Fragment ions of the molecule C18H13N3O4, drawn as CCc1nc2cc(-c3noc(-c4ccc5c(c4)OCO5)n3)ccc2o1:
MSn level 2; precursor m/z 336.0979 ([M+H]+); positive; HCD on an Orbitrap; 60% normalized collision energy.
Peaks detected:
189.0657   100
149.0230   49
173.0710   19
174.0422   11
65.0382   5
336.0986   5
188.0817   4
121.0278   4
134.0231   3
106.0285   3
161.0342   2
